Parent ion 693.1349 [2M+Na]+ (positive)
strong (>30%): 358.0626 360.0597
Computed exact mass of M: 335.0724
Anyone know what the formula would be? C17H15ClFNO3
Instrument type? Bruker timsTOF Pro 2
Which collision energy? 20 eV
Collision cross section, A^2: 253.6
